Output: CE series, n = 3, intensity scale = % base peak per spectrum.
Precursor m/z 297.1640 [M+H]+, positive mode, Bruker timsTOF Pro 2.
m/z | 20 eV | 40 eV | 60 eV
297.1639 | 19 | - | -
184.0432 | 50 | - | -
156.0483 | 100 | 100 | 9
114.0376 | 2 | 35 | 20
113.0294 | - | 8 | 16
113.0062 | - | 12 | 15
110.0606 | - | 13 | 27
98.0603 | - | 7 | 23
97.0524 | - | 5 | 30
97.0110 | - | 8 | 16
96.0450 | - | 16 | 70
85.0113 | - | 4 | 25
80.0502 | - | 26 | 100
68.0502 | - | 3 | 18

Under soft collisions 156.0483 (C7H10NOS+) leads; under hard collisions 80.0502 (C5H6N+) leads.
1. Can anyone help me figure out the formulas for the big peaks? 184.0432 C8H10NO2S+; 156.0483 C7H10NOS+; 114.0376 C5H8NS+; 113.0294 C5H7NS+; 113.0062 C5H5OS+; 110.0606 C6H8NO+; 98.0603 C5H8NO+; 97.0524 C5H7NO+
2. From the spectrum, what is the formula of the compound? C15H24N2O2S
3. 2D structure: Cc1cc(CSC(C)C(=O)NCC2CCCCC2)no1
